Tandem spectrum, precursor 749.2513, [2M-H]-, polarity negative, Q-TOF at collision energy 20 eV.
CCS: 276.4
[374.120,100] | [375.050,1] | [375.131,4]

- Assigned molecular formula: C20H19F2NO4
- Unsaturation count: 11
